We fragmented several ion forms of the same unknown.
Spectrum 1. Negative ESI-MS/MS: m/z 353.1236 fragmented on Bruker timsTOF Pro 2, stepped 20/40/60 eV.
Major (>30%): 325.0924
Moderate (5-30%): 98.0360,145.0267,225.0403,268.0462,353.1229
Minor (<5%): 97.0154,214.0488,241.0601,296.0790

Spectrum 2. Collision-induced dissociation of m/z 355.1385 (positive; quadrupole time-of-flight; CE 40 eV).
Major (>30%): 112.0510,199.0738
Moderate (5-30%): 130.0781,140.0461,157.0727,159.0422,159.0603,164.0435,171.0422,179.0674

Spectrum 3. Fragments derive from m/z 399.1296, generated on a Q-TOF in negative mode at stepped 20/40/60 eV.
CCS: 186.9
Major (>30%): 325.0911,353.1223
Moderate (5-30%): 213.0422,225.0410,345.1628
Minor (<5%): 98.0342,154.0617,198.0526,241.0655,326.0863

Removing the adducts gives 354.1309 from 353.1236 as [M-H]-, 354.1312 from 355.1385 as [M+H]+, 354.1314 from 399.1296 as [M+HCOO]-.
Question: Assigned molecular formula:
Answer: C16H17F3N4O2
Question: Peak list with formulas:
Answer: from the [M+H]+ precursor, 199.0738 C11H10F3+, 171.0422 C9H6F3+, 159.0422 C8H6F3+, 140.0461 C5H6N3O2+, 112.0510 C4H6N3O+
Question: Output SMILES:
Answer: Cn1cnn(CC(=O)NC2(c3cccc(C(F)(F)F)c3)CCC2)c1=O
